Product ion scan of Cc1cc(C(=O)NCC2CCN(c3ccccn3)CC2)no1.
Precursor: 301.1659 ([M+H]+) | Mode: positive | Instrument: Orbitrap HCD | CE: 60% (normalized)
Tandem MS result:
# high [above 30% of base peak]
218.1291	175.1230	121.0757	107.0601
# mid [5-30%]
216.1135	173.1074	147.0915	95.0600
